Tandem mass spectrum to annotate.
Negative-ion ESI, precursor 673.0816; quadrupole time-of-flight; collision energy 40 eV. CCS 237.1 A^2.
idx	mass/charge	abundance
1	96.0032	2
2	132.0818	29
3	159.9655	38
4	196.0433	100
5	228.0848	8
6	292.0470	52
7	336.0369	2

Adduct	[2M-H]-
Formula	C15H15NO4S2
Smiles	CC1Cc2ccccc2N1S(=O)(=O)c1ccc(CC(=O)O)s1
